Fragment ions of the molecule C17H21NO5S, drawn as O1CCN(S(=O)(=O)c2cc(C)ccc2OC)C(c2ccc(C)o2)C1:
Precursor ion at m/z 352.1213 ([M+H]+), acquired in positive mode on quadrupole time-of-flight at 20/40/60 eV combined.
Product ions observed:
# Tall [>30%]
91.0548; 185.0273; 228.0699
# Medium [5-30%]
77.0392; 93.0707; 109.0654; 125.0602; 137.0603; 167.0947; 256.0644
# Short [<5%]
106.0417; 121.0656
